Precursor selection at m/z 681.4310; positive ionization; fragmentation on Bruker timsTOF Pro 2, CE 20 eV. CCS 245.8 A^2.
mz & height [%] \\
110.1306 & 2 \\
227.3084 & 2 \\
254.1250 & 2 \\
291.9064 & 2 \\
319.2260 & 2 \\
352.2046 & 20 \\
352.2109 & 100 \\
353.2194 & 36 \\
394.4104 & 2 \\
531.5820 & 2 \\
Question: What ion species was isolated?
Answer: [2M+Na]+
Question: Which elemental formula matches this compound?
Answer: C18H27N5O
Question: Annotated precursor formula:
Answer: C36H54N10NaO2+
Question: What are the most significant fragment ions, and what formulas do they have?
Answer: 352.2109 C18H27N5NaO+
Question: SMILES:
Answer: CN1CCC2CCN(C(=O)NCCc3cnc(C4CC4)nc3)C2C1
